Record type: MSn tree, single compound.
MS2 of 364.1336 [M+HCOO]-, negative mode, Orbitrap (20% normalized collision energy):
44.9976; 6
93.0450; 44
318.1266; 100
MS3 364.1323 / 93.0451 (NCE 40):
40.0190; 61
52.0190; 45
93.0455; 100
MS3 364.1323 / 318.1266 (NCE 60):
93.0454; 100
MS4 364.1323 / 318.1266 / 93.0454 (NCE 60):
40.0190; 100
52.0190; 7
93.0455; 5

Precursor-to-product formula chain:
C17H22N3O4S-, minus C12H17NO4S gives C5H5N2-
C17H22N3O4S-, minus CH2O2 gives C16H20N3O2S-, minus C11H15NO2S gives C5H5N2-
Formula	C16H21N3O2S
Smiles	n1c[nH]c2c1CCN(S(=O)(=O)c1ccc(C(C)(C)C)cc1)C2
